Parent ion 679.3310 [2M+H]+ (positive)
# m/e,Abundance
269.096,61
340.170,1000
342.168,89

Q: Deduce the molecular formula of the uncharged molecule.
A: C16H25N3O3S
Q: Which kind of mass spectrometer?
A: Bruker timsTOF Pro 2
Q: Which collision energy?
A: 40 eV
Q: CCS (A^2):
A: 253.3
